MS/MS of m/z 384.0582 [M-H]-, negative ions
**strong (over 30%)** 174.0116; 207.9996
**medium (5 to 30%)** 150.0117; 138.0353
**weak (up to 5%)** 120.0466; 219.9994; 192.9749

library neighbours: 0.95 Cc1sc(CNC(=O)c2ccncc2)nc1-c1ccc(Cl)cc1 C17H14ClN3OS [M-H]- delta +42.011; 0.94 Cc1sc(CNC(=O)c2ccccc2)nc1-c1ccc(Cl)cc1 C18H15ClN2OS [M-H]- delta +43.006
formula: C19H16ClN3O2S
fragments: 207.9996 C10H7ClNS-
name: N1-{[4-(4-chlorophenyl)-5-methyl-1,3-thiazol-2-yl]methyl}benzene-1,4-dicarboxamide
smiles: Cc1sc(CNC(=O)c2ccc(C(N)=O)cc2)nc1-c1ccc(Cl)cc1
instrument: Bruker timsTOF Pro 2
collision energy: 40 eV
ccs: 202.2
